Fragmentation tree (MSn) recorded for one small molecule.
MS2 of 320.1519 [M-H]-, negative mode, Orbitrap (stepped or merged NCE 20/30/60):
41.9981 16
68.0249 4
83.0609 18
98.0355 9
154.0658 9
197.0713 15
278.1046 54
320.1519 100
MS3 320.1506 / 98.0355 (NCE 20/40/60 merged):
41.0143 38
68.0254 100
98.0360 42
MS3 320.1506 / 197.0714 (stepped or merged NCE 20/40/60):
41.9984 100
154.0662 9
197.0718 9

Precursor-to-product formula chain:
C18H18N5O-, minus C6H9N3 gives C12H9N2O-
Q: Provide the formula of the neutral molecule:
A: C18H19N5O
Q: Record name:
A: 5-phenyl-N-{[1-(propan-2-yl)-1H-1,2,4-triazol-5-yl]methyl}pyridine-3-carboxamide
Q: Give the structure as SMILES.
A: CC(C)n1ncnc1CNC(=O)c1cncc(-c2ccccc2)c1
